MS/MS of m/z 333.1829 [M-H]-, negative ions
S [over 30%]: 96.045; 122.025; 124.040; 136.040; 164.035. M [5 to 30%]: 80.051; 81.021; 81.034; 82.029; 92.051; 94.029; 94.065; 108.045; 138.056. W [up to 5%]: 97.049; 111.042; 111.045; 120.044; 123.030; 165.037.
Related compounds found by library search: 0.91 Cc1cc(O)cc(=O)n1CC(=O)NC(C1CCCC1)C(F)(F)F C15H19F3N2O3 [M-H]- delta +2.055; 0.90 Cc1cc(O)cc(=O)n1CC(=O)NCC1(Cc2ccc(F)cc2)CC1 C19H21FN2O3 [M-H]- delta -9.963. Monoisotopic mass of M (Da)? 334.1893. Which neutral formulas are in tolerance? C19H22N6 (-1.3 ppm), C21H25F3 (-2.0 ppm), C18H26N2O4 (+2.8 ppm), C15H30N2O4S (-7.3 ppm), C13H24F2N6O2 (-8.1 ppm); 28 CHNOPSFCl formulas within 10 ppm. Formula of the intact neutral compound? C18H26N2O4. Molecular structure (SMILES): CCOC1CC(NC(=O)Cn2c(C)cc(O)cc2=O)C12CCCC2. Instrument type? Bruker timsTOF Pro 2. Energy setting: 60 eV. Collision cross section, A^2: 195.1.
